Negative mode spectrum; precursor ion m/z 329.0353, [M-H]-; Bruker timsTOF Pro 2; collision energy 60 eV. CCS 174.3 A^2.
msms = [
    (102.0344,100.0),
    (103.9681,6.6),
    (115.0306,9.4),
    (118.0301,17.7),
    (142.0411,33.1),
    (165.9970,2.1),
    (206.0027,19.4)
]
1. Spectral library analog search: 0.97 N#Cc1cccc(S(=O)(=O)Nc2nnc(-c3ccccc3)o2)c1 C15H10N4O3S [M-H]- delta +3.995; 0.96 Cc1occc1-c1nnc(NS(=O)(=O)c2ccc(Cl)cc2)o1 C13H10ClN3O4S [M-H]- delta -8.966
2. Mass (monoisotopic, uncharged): 330.0423
3. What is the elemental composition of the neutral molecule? C14H10N4O4S
4. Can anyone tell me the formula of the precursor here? C14H9N4O4S-
5. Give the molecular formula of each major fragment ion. 206.0027 C8H4N3O2S-; 102.0344 C7H4N-
6. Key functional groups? nitrile; sulfonamide; benzene ring; furan
7. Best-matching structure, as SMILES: Cc1occc1-c1nnc(NS(=O)(=O)c2cccc(C#N)c2)o1
